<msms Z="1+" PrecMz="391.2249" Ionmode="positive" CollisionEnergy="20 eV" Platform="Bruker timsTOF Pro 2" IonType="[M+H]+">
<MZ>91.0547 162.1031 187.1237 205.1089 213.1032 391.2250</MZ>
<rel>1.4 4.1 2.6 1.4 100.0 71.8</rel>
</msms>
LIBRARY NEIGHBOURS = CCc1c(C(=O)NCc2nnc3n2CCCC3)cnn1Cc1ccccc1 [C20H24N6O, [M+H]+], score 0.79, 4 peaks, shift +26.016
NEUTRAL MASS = 390.2168
CANDIDATE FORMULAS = C11H31FN8O4S (+0.8 ppm), C22H26N6O (+2.1 ppm), C26H30O3 (-4.8 ppm), C15H33ClF2N4O3 (-8.5 ppm); 60 CHNOPSFCl formulas within 10 ppm
FORMULA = C22H26N6O
SMILES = CCc1c(C(=O)NC2CCCN(c3ncccn3)C2)cnn1Cc1ccccc1
